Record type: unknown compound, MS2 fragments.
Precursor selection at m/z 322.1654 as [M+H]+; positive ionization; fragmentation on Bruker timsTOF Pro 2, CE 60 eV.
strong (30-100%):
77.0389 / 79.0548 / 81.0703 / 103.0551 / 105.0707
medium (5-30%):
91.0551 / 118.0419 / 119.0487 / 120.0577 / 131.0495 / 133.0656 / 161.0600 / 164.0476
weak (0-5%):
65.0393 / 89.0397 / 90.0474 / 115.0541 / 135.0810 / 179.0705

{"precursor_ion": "C17H24NO5+", "formula": "C17H23NO5", "rdbe": "7", "groups": "carboxylic acid; amide; alcohol; methoxy; benzene ring", "smiles": "COc1cc(C(=O)O)ccc1CCNC(=O)C1CCC(O)CC1"}
